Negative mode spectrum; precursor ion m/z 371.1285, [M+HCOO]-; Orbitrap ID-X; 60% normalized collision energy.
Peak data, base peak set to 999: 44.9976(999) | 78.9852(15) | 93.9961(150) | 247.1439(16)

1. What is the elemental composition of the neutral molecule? C15H22N2O4S
2. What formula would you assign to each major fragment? 93.9961 CH4NO2S-
3. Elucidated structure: COc1ccc(CNC(=O)C2CCN(S(C)(=O)=O)CC2)cc1
